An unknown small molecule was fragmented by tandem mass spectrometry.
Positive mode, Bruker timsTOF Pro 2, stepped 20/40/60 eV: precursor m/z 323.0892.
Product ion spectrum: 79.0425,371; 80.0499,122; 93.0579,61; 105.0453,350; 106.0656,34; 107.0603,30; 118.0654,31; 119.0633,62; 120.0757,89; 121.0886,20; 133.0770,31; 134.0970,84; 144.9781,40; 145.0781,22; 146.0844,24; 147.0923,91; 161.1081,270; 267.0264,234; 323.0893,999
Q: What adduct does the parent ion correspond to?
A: [M+H]+
Q: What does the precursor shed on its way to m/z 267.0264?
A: C4H8
Q: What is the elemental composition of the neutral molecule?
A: C15H18N2O2S2
Q: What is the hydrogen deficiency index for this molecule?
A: 8
Q: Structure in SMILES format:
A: O=S(=O)(c1cc(C)cs1)N1CC(C)(C)C1c1ccncc1
